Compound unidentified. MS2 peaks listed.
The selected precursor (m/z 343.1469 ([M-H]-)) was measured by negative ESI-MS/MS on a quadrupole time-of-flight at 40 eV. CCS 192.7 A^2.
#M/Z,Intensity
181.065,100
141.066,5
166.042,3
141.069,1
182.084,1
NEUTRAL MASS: 344.1536
PRECURSOR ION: C19H20FN2O3-
FRAGMENTS: 181.065 C13H9O-, 166.042 C12H6O-, 141.066 C6H9N2O2-
FORMULA: C19H21FN2O3
GROUPS: amide; methoxy; benzene ring; aryl fluoride
SMILES: COc1ccc(-c2ccc(C(=O)NCC(C)(C)C(N)=O)c(F)c2)cc1
